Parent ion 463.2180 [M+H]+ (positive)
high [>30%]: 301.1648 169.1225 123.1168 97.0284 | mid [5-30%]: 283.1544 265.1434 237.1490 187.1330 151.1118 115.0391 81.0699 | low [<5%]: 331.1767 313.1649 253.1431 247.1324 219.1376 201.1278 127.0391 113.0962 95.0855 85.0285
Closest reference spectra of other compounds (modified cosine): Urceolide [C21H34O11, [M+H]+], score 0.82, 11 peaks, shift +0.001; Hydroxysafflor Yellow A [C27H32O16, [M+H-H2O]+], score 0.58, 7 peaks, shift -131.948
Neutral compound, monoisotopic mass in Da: 462.2101
Determine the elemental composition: C21H34O11
Top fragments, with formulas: 331.1767 C16H27O7+, 301.1648 C15H25O6+, 283.1544 C15H23O5+, 265.1434 C15H21O4+, 247.1324 C15H19O3+, 237.1490 C14H21O3+
Instrument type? Orbitrap ID-X
CE: NCE 20
